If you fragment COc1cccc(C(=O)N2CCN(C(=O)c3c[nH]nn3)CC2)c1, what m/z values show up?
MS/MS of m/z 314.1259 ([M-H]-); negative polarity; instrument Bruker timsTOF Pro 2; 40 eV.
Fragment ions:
82.029:185 107.049:287 109.040:269 137.047:520 150.056:435 151.040:121 176.071:225 219.113:999
